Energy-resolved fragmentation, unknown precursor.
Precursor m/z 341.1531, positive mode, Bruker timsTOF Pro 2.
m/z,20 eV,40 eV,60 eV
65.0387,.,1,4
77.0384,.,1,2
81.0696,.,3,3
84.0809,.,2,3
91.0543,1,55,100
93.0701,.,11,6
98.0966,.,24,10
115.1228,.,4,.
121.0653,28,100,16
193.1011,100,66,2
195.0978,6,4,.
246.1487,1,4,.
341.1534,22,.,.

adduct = [M+H]+
fragments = 121.0653 C8H9O+; 98.0966 C6H12N+; 93.0701 C7H9+; 91.0543 C7H7+
formula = C16H24N2O4S
name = N-({1-[2-(2-methoxyphenyl)acetyl]piperidin-2-yl}methyl)methanesulfonamide
smiles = COc1ccccc1CC(=O)N1CCCCC1CNS(C)(=O)=O
